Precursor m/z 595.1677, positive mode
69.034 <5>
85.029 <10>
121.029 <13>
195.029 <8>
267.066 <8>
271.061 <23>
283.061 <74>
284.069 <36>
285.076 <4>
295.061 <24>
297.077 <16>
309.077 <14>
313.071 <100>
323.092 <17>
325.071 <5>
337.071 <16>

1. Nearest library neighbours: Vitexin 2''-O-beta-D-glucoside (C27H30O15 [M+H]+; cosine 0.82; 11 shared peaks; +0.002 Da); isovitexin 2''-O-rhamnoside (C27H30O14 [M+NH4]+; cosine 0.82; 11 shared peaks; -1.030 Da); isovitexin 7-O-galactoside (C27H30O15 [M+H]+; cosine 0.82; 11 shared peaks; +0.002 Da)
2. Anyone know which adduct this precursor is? [M+H]+
3. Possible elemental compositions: C27H27ClF4N6OS (+2.1 ppm), C21H35Cl2F2N4O7P (+2.7 ppm), C23H41Cl2O9PS (+3.1 ppm), C27H30O15 (+3.3 ppm); 436 CHNOPSFCl formulas within 5 ppm
4. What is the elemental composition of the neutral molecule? C27H30O15
5. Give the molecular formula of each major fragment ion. 313.071 C17H13O6+, 284.069 C16H12O5+, 283.061 C16H11O5+
6. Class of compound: Flavonoids / Flavonoid glycosides
7. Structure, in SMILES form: O=c1cc(-c2ccc(O)cc2)oc2c(C3OC(CO)C(O)C(O)C3O)c(O)c(C3OC(CO)C(O)C(O)C3O)c(O)c12
8. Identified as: Vicenin 2
9. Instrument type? Orbitrap ID-X
10. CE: NCE 60%
